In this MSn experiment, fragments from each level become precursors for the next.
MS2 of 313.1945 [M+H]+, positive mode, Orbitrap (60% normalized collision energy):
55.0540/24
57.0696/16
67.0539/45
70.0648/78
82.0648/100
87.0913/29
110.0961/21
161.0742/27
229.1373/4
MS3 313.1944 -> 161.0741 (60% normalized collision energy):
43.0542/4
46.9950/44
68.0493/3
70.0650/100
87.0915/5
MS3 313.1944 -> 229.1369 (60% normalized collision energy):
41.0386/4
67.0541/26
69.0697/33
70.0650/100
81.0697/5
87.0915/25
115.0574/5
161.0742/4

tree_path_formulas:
C16H29N2O2S+ -(C10H16O)-> C6H13N2OS+
C16H29N2O2S+ -(C5H8O)-> C11H21N2OS+
Formula: C16H28N2O2S
Smiles: O=C(CSC1CCCC1)NC1CCN(C2CCOCC2)C1
